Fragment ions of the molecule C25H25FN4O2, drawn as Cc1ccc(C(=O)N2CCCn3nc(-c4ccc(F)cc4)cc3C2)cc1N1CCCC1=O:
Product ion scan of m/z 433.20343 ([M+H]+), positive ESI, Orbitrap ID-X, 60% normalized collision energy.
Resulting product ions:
(91.05398 12) C7H7+; (131.08536 4) C10H11+; (146.05983 4) C9H8NO+; (146.09614 6) C10H12N+; (174.09126 30) C11H12NO+; (192.10181 4); (202.08629 100) C12H12NO2+; (220.09697 3)
